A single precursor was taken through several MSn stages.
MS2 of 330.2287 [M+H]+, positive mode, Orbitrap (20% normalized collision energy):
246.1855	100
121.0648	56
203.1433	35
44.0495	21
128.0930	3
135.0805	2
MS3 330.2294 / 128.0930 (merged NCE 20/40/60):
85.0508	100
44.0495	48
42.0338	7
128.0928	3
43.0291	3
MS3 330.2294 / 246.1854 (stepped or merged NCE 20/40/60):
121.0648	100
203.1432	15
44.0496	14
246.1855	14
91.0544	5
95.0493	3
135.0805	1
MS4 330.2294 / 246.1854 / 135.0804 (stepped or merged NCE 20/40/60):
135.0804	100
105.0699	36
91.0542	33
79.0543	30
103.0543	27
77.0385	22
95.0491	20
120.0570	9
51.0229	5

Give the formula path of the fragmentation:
C18H28N5O+, minus C14H18O gives C4H10N5+
C18H28N5O+, minus C2H4N4 gives C16H24NO+, minus C7H13N gives C9H11O+
formula	C18H27N5O
smiles	COc1ccc(C2(CNC(C)c3nnnn3C)CCCCC2)cc1
